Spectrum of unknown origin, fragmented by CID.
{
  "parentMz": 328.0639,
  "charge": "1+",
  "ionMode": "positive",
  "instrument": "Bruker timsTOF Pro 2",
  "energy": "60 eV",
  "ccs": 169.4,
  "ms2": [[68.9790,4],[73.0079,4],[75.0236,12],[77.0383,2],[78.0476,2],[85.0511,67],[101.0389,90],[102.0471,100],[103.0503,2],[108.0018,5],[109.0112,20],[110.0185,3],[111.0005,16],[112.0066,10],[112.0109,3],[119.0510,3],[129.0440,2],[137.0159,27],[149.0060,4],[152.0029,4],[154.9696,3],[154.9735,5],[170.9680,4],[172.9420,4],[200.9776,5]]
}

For [M+H]+ the neutral molecule weighs 328.0639 - 1.0073 = 327.0566.
Candidates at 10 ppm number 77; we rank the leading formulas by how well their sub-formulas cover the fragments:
C7H9ClF3N9O -1.4 ppm, 99%
C12H14ClN5O2S +2.9 ppm, 99%
C11H14N5O3PS +3.4 ppm, 99%
The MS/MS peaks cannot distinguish C12H14ClN5O2S from C7H9ClF3N9O. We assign C12H14ClN5O2S (+2.9 ppm error, RDBE 8).
The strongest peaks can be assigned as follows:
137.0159 C8H6Cl+, loss of C4H9N5O2S
112.0066 C6H5Cl+, loss of C6H10N5O2S
109.0112 C6H5S+, loss of C6H10ClN5O2
102.0471 C8H6+, loss of C4H9ClN5O2S
101.0389 C8H5+, loss of C4H10ClN5O2S
85.0511 C2H5N4+, loss of C10H10ClNO2S
75.0236 C6H3+, loss of C6H12ClN5O2S
Candidate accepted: c1(CN(C)C2CS(=O)(=O)c3ccc(Cl)cc32)nnn(C)n1, C12H14ClN5O2S.
